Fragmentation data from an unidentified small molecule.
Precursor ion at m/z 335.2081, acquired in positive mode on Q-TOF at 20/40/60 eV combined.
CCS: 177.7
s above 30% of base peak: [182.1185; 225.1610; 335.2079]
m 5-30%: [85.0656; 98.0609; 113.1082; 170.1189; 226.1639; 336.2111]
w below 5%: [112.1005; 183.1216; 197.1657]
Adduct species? [M+H]+. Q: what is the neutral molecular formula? C17H26N4O3. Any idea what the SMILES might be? CC1CCOC1C(=O)N1CCCN(Cc2noc(C3CC3)n2)CC1.
